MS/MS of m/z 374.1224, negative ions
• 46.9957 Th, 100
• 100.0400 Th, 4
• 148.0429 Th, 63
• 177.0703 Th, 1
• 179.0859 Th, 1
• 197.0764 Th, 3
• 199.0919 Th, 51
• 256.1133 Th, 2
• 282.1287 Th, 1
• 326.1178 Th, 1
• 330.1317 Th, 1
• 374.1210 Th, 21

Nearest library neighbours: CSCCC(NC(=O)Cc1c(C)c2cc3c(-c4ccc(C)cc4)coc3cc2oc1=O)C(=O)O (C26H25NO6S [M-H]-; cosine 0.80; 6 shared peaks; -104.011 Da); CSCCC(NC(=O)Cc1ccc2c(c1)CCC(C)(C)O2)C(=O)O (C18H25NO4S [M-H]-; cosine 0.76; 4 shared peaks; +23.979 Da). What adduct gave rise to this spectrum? [M-H]-. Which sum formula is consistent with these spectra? C20H22FNO3S. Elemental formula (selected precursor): C20H21FNO3S-. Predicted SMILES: CSCCC(NC(=O)C(C)c1ccc(-c2ccccc2)c(F)c1)C(=O)O. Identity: Flurbiprofen L-methionine. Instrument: Orbitrap ID-X, MSn scans merged into one pseudo-MS2. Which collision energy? stepped or merged NCE 20/30/40/60.
